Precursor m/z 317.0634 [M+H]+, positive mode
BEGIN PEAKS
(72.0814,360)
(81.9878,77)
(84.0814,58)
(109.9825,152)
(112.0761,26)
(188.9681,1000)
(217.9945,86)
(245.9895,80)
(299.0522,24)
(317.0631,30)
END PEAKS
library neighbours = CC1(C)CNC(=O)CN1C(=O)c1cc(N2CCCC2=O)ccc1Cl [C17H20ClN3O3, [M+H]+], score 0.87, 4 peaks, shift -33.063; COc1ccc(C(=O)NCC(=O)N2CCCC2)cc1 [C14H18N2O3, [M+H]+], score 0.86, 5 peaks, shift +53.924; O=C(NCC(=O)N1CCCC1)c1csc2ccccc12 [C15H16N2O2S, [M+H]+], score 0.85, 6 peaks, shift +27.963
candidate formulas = C10H16ClF2N2O3P (+1.9 ppm), C12H16N2O4S2 (+3.1 ppm), C13H15ClFN2O2P (+5.5 ppm); 83 CHNOPSFCl formulas within 10 ppm
formula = C12H16N2O4S2
smiles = CS(=O)(=O)c1cc(C(=O)NCC(=O)N2CCCC2)cs1
instrument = Bruker timsTOF Pro 2
collision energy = 20/40/60 eV combined
ccs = 178.7
